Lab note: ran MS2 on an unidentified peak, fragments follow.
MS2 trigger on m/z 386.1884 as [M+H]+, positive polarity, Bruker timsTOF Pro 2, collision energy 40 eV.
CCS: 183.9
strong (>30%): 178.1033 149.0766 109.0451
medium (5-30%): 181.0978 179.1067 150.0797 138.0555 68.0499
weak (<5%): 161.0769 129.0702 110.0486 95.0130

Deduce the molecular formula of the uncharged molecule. C21H24FN3O3. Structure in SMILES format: O=C(CN1CCCC1c1ccc(F)cc1)N1CCN(C(=O)c2ccco2)CC1.
